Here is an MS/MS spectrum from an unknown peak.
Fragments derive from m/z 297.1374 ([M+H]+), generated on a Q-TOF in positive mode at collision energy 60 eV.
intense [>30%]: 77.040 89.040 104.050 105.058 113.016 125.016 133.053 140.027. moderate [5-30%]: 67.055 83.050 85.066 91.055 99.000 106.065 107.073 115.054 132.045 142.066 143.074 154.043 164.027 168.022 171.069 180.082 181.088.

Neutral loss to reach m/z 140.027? C8H15NO2
Composition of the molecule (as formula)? C15H21ClN2O2
RDBE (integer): 6
SMILES: CN(C)Cc1cc(NC(=O)C2CCCOC2)ccc1Cl
What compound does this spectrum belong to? N-{4-chloro-3-[(dimethylamino)methyl]phenyl}oxane-3-carboxamide
